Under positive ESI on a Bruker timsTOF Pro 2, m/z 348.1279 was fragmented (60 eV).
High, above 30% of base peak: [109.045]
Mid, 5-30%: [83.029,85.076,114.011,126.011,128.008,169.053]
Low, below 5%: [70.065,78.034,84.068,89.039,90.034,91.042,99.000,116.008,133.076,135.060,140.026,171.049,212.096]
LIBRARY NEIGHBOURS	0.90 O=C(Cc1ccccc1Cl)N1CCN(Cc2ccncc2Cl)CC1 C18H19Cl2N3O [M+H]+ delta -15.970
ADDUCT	[M+H]+
FORMULA	C18H19ClFN3O
PRECURSOR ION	C18H20ClFN3O+
DIAGNOSTIC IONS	109.045 = fluorobenzyl
SMILES	O=C(Cc1cccc(F)c1)N1CCN(Cc2ccncc2Cl)CC1
